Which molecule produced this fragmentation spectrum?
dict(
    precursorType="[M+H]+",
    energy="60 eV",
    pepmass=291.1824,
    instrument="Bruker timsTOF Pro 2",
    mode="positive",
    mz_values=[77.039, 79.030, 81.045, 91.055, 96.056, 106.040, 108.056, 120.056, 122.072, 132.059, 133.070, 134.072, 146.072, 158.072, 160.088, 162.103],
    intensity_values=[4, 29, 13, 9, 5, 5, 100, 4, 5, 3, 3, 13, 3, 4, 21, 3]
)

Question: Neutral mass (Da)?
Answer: 290.1743
Question: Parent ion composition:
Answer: C15H23N4O2+
Question: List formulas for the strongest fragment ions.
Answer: 160.088 C9H10N3+, 108.056 C5H6N3+, 79.030 C4H3N2+
Question: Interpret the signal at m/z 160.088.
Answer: C9H10N3+
Question: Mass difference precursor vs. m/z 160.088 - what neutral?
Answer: C6H13NO2
Question: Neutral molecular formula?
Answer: C15H22N4O2
Question: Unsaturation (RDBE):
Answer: 7
Question: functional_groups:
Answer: amide, aniline nitrogen, piperidine, pyrimidine
Question: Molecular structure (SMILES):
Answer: NC(=O)C1CCOC1CC1CCN(c2ncccn2)CC1
Question: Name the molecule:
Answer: (2R,3R)-2-{[1-(pyrimidin-2-yl)piperidin-4-yl]methyl}oxolane-3-carboxamide
